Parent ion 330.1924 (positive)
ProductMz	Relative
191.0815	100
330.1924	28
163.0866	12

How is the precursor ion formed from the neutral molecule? [M+H]+. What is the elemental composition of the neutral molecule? C17H23N5O2. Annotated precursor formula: C17H24N5O2+. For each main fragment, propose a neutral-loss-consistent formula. 191.0815 C10H11N2O2+; 163.0866 C9H11N2O+. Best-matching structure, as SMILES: Cc1cc(C)n(CCNC(=O)C(C)n2nc3c(cc2=O)CCC3)n1. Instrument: Orbitrap ID-X. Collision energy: NCE 20%.
